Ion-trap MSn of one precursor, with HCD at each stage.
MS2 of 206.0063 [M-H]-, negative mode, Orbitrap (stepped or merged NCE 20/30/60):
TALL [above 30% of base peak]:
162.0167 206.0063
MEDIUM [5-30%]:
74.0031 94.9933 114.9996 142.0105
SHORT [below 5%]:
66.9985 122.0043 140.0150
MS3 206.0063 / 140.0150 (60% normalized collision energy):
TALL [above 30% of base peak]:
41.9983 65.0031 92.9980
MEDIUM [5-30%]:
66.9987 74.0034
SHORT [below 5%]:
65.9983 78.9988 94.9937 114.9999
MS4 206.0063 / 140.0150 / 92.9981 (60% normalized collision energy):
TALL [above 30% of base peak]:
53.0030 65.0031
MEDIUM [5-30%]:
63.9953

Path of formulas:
C7H3F3NO3-, minus CF2O gives C6H3FNO2-, minus CH2FN gives C5HO2-
Q: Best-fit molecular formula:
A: C7H4F3NO3
Q: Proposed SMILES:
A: O=c1[nH]cc(C(F)(F)F)cc1C(=O)O
